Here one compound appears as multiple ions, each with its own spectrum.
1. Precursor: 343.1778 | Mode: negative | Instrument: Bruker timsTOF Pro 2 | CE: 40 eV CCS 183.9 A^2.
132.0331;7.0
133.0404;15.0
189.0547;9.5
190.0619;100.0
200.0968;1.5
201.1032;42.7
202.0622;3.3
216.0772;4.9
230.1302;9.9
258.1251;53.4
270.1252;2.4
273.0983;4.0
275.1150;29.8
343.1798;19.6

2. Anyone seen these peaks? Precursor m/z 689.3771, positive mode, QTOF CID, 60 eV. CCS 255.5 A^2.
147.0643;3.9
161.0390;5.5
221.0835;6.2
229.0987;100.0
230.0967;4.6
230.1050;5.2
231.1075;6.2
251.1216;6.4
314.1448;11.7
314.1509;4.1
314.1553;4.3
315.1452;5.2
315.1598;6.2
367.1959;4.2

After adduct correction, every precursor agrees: 344.1851 from 343.1778 as [M-H]-, 344.1849 from 689.3771 as [2M+H]+.
What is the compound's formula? C18H24N4O3. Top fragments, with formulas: from the [2M+H]+ precursor, 314.1509 C17H20N3O3+, 229.0987 C13H13N2O2+. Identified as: 3-[1-(1-cyclopentyl-2-oxo-2,3-dihydro-1H-1,3-benzodiazol-5-yl)-N-methylformamido]-N-methylpropanamide. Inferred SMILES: CNC(=O)CCN(C)C(=O)c1ccc2c(c1)[nH]c(=O)n2C1CCCC1.
